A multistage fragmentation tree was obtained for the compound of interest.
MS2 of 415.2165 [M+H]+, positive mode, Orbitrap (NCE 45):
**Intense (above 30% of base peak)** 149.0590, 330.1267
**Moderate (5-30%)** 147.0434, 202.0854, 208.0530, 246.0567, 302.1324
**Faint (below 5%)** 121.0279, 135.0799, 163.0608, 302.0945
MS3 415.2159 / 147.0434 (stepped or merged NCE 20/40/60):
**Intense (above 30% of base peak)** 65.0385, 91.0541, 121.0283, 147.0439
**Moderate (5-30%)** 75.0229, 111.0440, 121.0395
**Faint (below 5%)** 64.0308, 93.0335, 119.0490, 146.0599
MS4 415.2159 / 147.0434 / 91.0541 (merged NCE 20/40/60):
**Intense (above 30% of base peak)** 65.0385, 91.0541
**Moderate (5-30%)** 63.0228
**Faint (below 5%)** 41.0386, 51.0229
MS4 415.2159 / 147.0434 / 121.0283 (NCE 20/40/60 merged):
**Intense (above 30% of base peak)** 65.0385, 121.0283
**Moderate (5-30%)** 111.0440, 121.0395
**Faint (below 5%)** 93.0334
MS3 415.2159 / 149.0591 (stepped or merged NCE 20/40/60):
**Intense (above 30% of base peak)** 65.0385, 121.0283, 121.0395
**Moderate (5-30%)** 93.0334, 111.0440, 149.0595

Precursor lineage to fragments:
C22H31N4O2S+, minus C13H24N4S gives C9H7O2+, minus C2O2 gives C7H7+
C22H31N4O2S+, minus C13H24N4S gives C9H7O2+, minus C2H2 gives C7H5O2+
C22H31N4O2S+, minus C13H22N4S gives C9H9O2+
Suggest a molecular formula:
C22H30N4O2S
Structure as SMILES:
CCOc1ccc(C(=O)N2CCN(c3nc(CN4CCCCC4)cs3)CC2)cc1
Compound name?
1-(4-ETHOXYBENZOYL)-4-{4-[(PIPERIDIN-1-YL)METHYL]-1,3-THIAZOL-2-YL}PIPERAZINE
